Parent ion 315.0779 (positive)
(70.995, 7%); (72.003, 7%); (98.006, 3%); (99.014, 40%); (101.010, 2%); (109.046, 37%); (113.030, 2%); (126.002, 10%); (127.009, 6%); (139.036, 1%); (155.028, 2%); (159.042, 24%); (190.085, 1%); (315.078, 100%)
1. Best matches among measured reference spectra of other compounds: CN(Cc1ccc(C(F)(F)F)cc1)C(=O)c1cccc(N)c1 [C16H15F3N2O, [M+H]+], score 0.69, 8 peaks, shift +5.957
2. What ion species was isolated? [M+H]+
3. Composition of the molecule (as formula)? C14H13F3N2OS
4. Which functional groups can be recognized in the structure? amide; benzene ring; thiazole; trifluoromethyl
5. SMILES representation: Cc1ncsc1C(=O)N(C)C(c1ccccc1)C(F)(F)F
6. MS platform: Bruker timsTOF Pro 2
7. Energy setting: stepped 20/40/60 eV
8. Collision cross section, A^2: 166.6
